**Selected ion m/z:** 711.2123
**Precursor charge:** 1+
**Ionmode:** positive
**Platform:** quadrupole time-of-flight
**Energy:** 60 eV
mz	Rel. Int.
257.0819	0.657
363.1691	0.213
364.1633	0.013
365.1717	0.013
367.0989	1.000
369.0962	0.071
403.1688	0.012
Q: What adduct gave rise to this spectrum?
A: [2M+Na]+
Q: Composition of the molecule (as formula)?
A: C17H17FN4OS
